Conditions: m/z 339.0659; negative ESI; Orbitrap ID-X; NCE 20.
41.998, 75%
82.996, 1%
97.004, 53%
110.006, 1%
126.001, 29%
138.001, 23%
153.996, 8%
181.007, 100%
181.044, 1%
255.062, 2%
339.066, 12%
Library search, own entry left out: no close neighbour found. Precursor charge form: [M-H]-. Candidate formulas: C14H22ClFO2S2 (-0.6 ppm), C7H13F5N6O2S (-2.7 ppm), C15H12N6O2S (-3.1 ppm), C15H9FN6O3 (+3.4 ppm); 61 CHNOPSFCl formulas within 5 ppm. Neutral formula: C15H12N6O2S. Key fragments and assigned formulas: 41.998 CNO-. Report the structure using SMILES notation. Cn1nnc2ccc(-c3noc(CNC(=O)c4cccs4)n3)cc21.
